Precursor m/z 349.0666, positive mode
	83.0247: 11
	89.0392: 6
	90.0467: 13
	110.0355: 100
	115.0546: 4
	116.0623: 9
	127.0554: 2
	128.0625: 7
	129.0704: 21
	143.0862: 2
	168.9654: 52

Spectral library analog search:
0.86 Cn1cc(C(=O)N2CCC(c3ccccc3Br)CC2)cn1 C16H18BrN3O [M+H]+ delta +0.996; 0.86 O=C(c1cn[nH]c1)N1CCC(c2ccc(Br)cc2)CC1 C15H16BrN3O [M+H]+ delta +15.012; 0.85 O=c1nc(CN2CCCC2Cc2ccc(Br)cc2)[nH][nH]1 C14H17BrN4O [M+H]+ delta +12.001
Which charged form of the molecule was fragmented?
[M+H]+
What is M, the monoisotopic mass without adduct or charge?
348.0586
Neutral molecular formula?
C15H17BrN4O
Label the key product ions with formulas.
168.9654 C7H6Br+, 129.0704 C10H9+, 128.0625 C10H8+, 116.0623 C9H8+, 115.0546 C9H7+, 110.0355 C4H4N3O+, 90.0467 C7H6+, 89.0392 C7H5+
List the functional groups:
amide, benzene ring, pyrrolidine, aryl bromide
Annotated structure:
Cn1cnc(C(=O)N2CCCC2Cc2ccc(Br)cc2)n1
Instrument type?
Bruker timsTOF Pro 2
Collision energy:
60 eV
CCS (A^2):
164.1
